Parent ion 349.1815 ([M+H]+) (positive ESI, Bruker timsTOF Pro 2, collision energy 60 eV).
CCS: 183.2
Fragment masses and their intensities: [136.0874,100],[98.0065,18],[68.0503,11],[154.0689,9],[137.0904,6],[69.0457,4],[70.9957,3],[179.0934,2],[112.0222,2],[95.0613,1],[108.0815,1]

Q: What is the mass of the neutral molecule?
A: 348.1732
Q: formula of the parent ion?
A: C16H25N6OS+
Q: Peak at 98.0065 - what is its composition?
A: C4H4NS+
Q: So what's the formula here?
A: C16H24N6OS
Q: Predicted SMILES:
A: C(NC(=O)NC1CCCn2nc(C)nc21)c1csc(C(C)(C)C)n1
